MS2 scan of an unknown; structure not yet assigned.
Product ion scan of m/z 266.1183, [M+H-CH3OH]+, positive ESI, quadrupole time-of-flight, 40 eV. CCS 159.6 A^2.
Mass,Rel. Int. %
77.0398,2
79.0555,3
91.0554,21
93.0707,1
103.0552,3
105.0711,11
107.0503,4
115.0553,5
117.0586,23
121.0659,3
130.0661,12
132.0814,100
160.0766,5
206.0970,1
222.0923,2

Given [M+H-CH3OH]+, one obtains M = 266.1183 + 31.0189 = 297.1372 Da.
Searched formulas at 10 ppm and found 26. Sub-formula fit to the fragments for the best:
C18H19NO3 +2.5 ppm, 100%
C8H17F2N7O3 +3.9 ppm, 100%
C12H20N5O2P +6.0 ppm, 100%
Tie-break: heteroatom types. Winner C18H19NO3 (+2.5 ppm, RDBE 10); runner-up C8H17F2N7O3 needs more element kinds.
Fragment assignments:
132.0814 C9H10N+, loss of C8H6O2
130.0661 C9H8N+, loss of C8H8O2
117.0586 C8H7N+, loss of C9H9O2
105.0711 C8H9+, loss of C9H7NO2
91.0554 C7H7+, loss of C10H9NO2; benzyl/tropylium
Spectrum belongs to 1-(2,3-dihydro-1H-indol-1-yl)-2-[2-(methoxymethyl)phenoxy]ethan-1-one (C18H19NO3); structure given as c12ccccc1CCN2C(=O)COc1ccccc1COC.
